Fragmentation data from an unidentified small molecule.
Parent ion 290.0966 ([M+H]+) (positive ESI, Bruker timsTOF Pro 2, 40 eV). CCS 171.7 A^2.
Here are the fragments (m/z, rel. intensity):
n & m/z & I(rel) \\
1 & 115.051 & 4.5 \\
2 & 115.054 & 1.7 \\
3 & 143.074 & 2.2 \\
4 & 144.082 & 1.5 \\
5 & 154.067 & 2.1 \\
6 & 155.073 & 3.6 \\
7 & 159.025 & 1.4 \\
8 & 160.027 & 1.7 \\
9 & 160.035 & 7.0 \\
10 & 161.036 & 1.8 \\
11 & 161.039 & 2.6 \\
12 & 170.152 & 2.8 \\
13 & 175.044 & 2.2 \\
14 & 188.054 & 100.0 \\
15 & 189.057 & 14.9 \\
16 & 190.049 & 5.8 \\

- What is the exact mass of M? 289.0885
- Fragment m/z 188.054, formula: C11H10NS+
- Proposed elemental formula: C14H15N3O2S
- Which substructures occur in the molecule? amide, imide, aniline nitrogen, urea, benzene ring, thiophene
- Proposed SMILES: O=C(NC)NC(=O)CNc1cccc(-c2ccsc2)c1
